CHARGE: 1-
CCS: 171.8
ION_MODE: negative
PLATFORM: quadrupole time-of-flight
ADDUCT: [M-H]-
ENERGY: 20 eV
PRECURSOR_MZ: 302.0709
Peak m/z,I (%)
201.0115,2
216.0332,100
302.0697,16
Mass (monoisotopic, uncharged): 303.0777. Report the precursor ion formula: C12H16NO6S-. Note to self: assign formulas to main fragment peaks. 216.0332 C8H10NO4S-. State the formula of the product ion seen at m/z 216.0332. C8H10NO4S-. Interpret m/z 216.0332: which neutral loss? C4H6O2. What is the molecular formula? C12H17NO6S. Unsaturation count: 5. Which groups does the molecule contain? carboxylic acid, methoxy, sulfonamide, benzene ring. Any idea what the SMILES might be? COc1ccc(S(=O)(=O)NCC(C)C(=O)O)c(OC)c1.
